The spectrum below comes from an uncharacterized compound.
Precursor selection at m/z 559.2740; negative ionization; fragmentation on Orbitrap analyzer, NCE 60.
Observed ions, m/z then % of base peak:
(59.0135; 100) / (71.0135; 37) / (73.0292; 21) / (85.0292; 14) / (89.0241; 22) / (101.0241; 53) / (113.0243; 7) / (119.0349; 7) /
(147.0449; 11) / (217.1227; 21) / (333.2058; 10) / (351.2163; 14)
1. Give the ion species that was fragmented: [M+HCOO]-
2. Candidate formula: C26H42O10
3. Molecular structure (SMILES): CC1(CCOC2OC(CO)C(O)C(O)C2O)CCC23OC2(C1)C(O)CC1C(C)(C(=O)O)CCCC13C
